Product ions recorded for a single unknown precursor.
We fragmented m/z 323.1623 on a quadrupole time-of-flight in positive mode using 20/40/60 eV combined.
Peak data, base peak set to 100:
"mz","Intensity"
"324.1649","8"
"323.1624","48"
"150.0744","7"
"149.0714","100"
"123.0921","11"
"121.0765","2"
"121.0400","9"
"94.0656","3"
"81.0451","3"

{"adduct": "[M+H]+", "neutral_mass": "322.1542", "precursor_ion": "C17H19N6O+", "fragments": "149.0714 C8H9N2O+; 123.0921 C7H11N2+; 121.0400 C6H5N2O+; 94.0656 C6H8N+", "formula": "C17H18N6O", "smiles": "Cn1cnc(-c2cccc(NC(=O)c3cnn4c3CCCC4)c2)n1"}
